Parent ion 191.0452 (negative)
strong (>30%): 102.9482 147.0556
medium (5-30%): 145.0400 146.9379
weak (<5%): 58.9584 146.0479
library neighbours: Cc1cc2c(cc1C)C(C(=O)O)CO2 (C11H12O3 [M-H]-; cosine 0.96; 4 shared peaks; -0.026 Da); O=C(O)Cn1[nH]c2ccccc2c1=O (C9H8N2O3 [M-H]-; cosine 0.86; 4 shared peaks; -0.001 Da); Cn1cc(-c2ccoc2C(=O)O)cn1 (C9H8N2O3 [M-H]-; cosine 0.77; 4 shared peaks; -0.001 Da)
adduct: [M-H]-
formula: C9H8N2O3
fragments: 147.0556 C8H7N2O-, 145.0400 C8H5N2O-
rdbe: 7
smiles: O=C(O)Cc1ccc2[nH]c(=O)[nH]c2c1
instrument: Orbitrap ID-X
collision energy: 20% (normalized)
